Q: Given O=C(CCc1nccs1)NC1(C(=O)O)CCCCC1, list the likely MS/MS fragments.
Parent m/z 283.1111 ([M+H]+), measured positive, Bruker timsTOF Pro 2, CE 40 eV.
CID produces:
#1 MZ 98.007, RelativeIntensity 22
#2 MZ 98.097, RelativeIntensity 4
#3 MZ 112.022, RelativeIntensity 61
#4 MZ 114.018, RelativeIntensity 3
#5 MZ 139.033, RelativeIntensity 3
#6 MZ 140.017, RelativeIntensity 100
CCS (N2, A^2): 163.7
